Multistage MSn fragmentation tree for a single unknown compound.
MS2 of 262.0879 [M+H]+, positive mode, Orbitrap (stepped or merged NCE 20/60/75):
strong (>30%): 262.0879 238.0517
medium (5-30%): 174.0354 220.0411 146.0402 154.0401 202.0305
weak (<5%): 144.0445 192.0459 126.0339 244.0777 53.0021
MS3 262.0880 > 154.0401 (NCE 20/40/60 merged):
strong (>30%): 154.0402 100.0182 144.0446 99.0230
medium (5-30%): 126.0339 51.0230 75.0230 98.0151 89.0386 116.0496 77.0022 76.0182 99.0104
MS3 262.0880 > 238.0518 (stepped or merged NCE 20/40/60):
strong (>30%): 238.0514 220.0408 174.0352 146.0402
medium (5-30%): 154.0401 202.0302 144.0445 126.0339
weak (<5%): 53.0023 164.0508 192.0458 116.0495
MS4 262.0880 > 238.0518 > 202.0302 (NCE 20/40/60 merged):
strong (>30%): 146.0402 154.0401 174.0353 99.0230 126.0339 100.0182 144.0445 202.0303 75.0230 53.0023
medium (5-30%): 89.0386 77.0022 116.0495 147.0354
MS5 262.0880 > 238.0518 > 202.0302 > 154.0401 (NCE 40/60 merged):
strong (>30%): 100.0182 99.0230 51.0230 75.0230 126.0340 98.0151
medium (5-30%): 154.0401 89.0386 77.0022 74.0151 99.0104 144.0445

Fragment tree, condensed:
C14H13FNO3+ -(FH5)-> C14H8NO3+ -(H4O2)-> C14H4NO+
Formula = C14H12FNO3
Name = flumequine
Smiles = CC1CCc2cc(F)cc3c(=O)c(C(=O)O)cn1c23
